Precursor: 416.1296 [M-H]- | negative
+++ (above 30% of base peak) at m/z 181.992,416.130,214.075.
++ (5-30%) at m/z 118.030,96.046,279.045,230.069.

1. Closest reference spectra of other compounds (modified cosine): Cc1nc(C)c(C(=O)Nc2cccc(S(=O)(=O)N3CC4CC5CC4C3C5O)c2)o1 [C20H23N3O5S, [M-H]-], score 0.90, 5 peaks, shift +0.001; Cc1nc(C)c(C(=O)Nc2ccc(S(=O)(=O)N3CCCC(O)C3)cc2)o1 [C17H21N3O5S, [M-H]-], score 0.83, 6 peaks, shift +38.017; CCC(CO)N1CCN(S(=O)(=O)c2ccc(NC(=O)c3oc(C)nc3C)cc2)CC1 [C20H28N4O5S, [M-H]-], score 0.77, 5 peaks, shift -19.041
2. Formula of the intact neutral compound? C20H23N3O5S
3. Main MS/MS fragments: 279.045 C12H11N2O4S-, 181.992 C7H4NO3S-, 118.030 C7H4NO-, 96.046 C5H6NO-
4. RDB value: 11
5. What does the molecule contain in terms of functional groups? amide, alcohol, sulfonamide, benzene ring, pyrrolidine
6. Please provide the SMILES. Cc1nc(C)c(C(=O)Nc2ccc(S(=O)(=O)N3CC4CC5CC4C3C5O)cc2)o1
7. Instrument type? Bruker timsTOF Pro 2
8. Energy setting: 40 eV
9. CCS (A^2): 202.3
